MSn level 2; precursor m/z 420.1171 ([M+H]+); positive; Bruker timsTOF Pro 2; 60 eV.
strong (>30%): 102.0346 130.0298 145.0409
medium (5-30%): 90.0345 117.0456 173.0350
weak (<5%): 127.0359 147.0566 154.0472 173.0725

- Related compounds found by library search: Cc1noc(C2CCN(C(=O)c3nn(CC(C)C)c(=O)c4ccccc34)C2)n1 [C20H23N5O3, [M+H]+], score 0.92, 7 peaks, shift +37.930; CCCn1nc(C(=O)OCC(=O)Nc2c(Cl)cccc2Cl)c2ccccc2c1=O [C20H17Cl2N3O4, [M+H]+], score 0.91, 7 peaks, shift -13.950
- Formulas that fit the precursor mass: C12H18ClF4N7O3 (+0.6 ppm), C12H27Cl2N7OS2 (+0.6 ppm), C20H16F3N3O4 (+1.3 ppm), C8H22ClF4N9S2 (+8.1 ppm), C23H18ClF4N (+8.2 ppm); 205 CHNOPSFCl formulas within 10 ppm
- MolecularFormula: C20H16F3N3O4
- Best-matching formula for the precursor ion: C20H17F3N3O4+
- Compound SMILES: CCn1nc(C(=O)OCC(=O)Nc2ccccc2C(F)(F)F)c2ccccc2c1=O
